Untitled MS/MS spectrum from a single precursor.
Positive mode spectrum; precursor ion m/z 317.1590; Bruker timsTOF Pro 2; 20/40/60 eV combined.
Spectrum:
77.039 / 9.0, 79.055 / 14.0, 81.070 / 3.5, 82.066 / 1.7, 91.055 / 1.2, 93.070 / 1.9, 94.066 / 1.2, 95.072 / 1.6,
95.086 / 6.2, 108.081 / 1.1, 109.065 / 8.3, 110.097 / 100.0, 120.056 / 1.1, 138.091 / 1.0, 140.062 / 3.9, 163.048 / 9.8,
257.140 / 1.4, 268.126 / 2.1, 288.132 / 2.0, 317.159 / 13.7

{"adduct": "[M+H]+", "formula": "C14H19F3N4O", "smiles": "c1(CNC(=O)C2NCC23CCCC3)c(C(F)(F)F)cnn1C", "name": "N-{[1-methyl-4-(trifluoromethyl)-1H-pyrazol-5-yl]methyl}-2-azaspiro[3.4]octane-1-carboxamide"}
